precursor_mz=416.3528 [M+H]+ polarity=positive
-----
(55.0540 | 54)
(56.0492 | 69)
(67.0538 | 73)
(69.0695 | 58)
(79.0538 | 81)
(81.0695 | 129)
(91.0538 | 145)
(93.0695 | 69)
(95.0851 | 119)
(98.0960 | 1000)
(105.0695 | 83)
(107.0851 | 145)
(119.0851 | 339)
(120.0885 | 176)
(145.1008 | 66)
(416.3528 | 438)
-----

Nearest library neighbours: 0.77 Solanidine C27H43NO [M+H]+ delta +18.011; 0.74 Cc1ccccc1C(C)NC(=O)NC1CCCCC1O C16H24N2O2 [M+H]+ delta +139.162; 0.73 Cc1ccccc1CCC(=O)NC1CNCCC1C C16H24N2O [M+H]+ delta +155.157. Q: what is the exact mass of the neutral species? 415.3450. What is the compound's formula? C27H45NO2. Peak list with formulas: 119.0851 C9H11+; 98.0960 C6H12N+; 91.0538 C7H7+. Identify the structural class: Steroidal alkaloids. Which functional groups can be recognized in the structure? alcohol; tertiary amine; piperidine. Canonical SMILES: CC1CCC2C(C)C3CCC4C(CC5C4CC(O)C4CC(O)CCC45C)C3CN2C1. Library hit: Hupehenine. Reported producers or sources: Fritillaria monantha, Fritillaria hupehensis, Fritillaria persica and others. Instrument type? Orbitrap ID-X. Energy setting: NCE 75%.
